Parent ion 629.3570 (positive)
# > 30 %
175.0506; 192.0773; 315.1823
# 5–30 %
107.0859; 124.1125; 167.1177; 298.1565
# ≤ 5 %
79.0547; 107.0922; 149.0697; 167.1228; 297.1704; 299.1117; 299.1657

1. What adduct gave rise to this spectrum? [2M+H]+
2. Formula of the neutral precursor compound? C17H22N4O2
3. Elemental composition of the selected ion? C34H45N8O4+
4. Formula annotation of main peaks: 315.1823 C17H23N4O2+; 192.0773 C9H10N3O2+; 175.0506 C9H7N2O2+
5. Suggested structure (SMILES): Cn1cc(-c2ccoc2C(=O)NC2CCC3(CC2)CC3N)cn1
6. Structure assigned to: N-{1-aminospiro[2.5]octan-6-yl}-3-(1-methyl-1H-pyrazol-4-yl)furan-2-carboxamide
7. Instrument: Bruker timsTOF Pro 2
8. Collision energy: 40 eV
9. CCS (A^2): 269.1
